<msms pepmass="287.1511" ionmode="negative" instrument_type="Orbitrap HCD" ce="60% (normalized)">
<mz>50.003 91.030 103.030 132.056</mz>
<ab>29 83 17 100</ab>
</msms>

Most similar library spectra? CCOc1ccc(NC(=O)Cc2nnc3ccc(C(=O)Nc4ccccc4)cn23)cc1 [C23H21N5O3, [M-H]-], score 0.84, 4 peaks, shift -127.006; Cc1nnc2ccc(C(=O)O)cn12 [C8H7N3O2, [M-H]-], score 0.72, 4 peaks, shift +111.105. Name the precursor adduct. [M-H]-. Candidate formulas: C15H20N4O2 (-0.9 ppm), C12H24ClF3N2 (+1.3 ppm), C12H21FN4O3 (-4.8 ppm); 11 CHNOPSFCl formulas within 5 ppm. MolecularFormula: C15H20N4O2. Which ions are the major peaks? 132.056 C7H6N3-; 103.030 C6H3N2-; 50.003 C3N-. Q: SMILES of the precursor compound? Cc1nnc2ccc(C(=O)NC3CCOC(C)(C)C3)cn12.
